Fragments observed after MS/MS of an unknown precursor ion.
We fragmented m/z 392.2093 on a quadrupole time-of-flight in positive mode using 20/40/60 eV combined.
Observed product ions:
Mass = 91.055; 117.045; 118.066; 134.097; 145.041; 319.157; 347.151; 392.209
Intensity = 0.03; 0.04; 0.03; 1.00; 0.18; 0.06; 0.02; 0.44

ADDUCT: [M+H]+
FORMULA: C22H25N5O2
SMILES: O=C(c1ccc2[nH]cnc2c1)N1CCN(C(=O)C(c2ccccc2)N(C)C)CC1
NAME: 1-[4-(1H-1,3-benzodiazole-5-carbonyl)piperazin-1-yl]-2-(dimethylamino)-2-phenylethan-1-one
